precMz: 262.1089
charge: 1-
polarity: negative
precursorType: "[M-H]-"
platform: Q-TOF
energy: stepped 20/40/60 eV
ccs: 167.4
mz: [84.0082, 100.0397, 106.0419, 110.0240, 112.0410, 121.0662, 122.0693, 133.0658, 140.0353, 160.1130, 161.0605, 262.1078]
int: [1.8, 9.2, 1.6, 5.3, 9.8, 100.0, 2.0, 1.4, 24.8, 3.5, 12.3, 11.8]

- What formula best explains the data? C14H17NO4
- What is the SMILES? Cc1ccc(C)c(OCC(=O)NC2(C(=O)O)CC2)c1
